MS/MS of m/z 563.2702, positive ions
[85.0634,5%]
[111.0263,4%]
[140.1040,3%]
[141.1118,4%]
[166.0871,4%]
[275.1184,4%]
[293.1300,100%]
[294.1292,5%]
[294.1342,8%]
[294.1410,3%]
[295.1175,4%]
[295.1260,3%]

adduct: [2M+Na]+
formula: C13H22N2O2S
fragments: 275.1184 C13H20N2NaOS+, 140.1040 C6H15NNaO+, 111.0263 C6H7S+, 85.0634 C5H9O+
rdbe: 4
smiles: Cc1ccsc1CNC(=O)NC(CO)CC(C)C
instrument: Bruker timsTOF Pro 2
collision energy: 60 eV
ccs: 238.7
